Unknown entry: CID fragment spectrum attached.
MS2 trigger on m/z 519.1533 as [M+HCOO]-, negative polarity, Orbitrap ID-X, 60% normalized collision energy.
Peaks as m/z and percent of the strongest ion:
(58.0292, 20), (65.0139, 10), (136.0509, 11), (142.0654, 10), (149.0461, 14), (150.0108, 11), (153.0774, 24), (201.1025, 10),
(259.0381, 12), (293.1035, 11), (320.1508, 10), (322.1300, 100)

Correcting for [M+HCOO]-, the parent compound comes out at 519.1533 - 44.9982 = 474.1551 Da.
Formula: C25H23ClN6O2, -4.2 ppm, RDBE 17 (one of 170 candidates at 5 ppm).
With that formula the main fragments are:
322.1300 C17H16N5O2-, loss of C9H8ClNO2
293.1035 C16H13N4O2-, loss of C10H11ClN2O2
201.1025 C12H13N2O-, loss of C14H11ClN4O3
149.0461 C6H5N4O-, loss of C20H19ClN2O3
142.0654 C10H8N-, loss of C16H16ClN5O4
58.0292 C2H4NO-, loss of C24H20ClN5O3
Identified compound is 4-[7-(4-CHLOROPHENYL)-8-OXO-7H,8H-[1,2,4]TRIAZOLO[4,3-A]PYRAZIN-3-YL]-N-[2-(1H-INDOL-3-YL)ETHYL]BUTANAMIDE; C25H23ClN6O2; C(CCC(=O)NCCc1c[nH]c2ccccc12)c1nnc2c(=O)n(-c3ccc(Cl)cc3)ccn12
